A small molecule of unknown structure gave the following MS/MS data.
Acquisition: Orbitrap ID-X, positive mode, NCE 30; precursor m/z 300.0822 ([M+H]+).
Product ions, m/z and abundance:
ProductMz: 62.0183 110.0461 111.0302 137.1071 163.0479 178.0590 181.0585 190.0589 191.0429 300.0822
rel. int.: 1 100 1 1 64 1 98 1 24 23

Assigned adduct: [M+H]+. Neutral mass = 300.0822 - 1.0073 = 299.0749 Da.
Formula: C10H8F3N7O, +2.3 ppm, RDBE 9 (one of 23 candidates at 5 ppm).
Peak-by-peak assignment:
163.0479 C6H6F3N2+, loss of C4H3N5O
110.0461 C3H4N5+, loss of C7H5F3N2O
Rough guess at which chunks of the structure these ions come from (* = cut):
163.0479 *Cc1ccn(CC(F)(F)F)n1
Final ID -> FC(F)(F)Cn1ccc(Cc2nc(-c3ncn[nH]3)no2)n1 | C10H8F3N7O
